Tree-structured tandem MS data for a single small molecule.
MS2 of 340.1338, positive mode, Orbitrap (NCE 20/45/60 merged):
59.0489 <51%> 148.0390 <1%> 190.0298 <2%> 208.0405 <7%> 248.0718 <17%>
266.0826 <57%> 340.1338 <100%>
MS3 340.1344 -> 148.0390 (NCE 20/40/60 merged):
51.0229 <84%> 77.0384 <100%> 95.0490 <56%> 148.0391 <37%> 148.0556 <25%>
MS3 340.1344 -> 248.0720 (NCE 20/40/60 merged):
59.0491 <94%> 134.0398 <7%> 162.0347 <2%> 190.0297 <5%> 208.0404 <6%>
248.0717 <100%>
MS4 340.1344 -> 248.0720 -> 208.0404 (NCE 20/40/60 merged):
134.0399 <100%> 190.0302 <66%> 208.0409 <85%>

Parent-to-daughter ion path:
C20H19FNO3+ -(C7H8)-> C13H11FNO3+
What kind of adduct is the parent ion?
[M+H]+
MolecularFormula:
C20H18FNO3
Connectivity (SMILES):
c1c(F)ccc2c1c(=O)c(C(=O)c1ccc(C)cc1)cn2CCOC
